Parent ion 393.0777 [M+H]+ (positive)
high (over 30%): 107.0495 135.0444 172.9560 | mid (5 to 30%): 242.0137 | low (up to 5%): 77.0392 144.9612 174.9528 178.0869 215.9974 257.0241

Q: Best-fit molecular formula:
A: C19H18Cl2N2O3
Q: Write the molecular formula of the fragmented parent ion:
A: C19H19Cl2N2O3+
Q: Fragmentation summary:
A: 172.9560 C7H3Cl2O+; 135.0444 C8H7O2+; 107.0495 C7H7O+
Q: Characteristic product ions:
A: 77.0392 = phenyl
Q: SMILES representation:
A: O=C(O)c1ccc(CN2CCN(C(=O)c3c(Cl)cccc3Cl)CC2)cc1
Q: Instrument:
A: Bruker timsTOF Pro 2
Q: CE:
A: 40 eV
Q: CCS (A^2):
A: 195.3
